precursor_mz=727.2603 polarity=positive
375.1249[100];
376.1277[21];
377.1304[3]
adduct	[2M+Na]+
formula	C16H18F2N4O3
instrument	Bruker timsTOF Pro 2
collision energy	40 eV
ccs	269.7
